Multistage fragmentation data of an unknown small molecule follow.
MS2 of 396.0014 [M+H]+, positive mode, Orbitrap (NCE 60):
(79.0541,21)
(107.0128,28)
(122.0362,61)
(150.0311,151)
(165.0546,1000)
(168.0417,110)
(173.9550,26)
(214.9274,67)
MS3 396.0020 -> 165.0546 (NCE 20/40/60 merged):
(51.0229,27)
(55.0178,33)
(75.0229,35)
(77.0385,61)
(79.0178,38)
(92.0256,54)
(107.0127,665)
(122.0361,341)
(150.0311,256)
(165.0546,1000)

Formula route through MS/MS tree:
C15H15BrN3O3S+ -(C6H6BrN3S)-> C9H9O3+
MolecularFormula: C15H14BrN3O3S
Annotation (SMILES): COc1cccc(OC)c1C(=O)NC(=S)Nc1ccc(Br)cn1
